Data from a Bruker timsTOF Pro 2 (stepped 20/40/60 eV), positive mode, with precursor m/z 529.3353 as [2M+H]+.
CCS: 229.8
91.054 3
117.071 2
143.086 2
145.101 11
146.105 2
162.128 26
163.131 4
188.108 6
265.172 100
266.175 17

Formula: C15H21FN2O
Smiles: O=C(NCCCF)N1CCC(Cc2ccccc2)C1
Name: 3-benzyl-N-(3-fluoropropyl)pyrrolidine-1-carboxamide
